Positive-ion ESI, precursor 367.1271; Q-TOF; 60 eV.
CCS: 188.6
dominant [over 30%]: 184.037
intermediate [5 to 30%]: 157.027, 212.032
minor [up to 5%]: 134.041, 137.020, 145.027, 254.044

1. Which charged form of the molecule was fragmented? [M+H]+
2. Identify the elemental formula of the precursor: C18H18F3N2O3+
3. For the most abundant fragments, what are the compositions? 254.044 C12H7F3NO2+; 212.032 C10H5F3NO+; 184.037 C9H5F3N+
4. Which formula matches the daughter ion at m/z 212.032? C10H5F3NO+
5. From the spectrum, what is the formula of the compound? C18H17F3N2O3
6. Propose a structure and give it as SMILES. Cc1oc(-c2cccc(C(F)(F)F)c2)nc1C(=O)N1CC(O)C2(CC2)C1
